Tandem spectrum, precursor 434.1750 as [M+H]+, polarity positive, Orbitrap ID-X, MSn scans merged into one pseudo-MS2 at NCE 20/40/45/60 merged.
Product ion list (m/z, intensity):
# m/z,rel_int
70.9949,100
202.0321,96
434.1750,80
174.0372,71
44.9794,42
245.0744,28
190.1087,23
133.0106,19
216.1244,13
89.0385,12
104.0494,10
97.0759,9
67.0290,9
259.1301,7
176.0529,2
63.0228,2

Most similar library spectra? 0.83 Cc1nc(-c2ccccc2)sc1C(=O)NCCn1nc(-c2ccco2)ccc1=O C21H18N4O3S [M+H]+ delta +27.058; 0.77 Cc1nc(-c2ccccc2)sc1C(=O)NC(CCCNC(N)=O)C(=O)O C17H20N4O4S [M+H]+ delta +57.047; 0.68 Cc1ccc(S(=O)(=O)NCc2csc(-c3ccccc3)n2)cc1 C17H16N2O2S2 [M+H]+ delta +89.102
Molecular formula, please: C22H23N7OS
PRECURSOR_FORMULA: C22H24N7OS+
Major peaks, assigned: 259.1301 C12H15N6O+; 245.0744 C13H13N2OS+; 216.1244 C11H14N5+; 202.0321 C11H8NOS+; 190.1087 C9H12N5+; 174.0372 C10H8NS+; 97.0759 C5H9N2+; 67.0290 C3H3N2+
Moieties: amide; benzene ring; pyrazole; thiazole; pyrimidine
Suggested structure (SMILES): Cc1cc(C)n(-c2cc(NCCNC(=O)c3sc(-c4ccccc4)nc3C)ncn2)n1
